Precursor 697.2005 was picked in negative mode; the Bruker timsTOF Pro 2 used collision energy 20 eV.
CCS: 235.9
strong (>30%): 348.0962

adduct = [2M-H]-
neutral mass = 349.1038
formula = C17H14F3N3O2
precursor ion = C34H27F6N6O4-
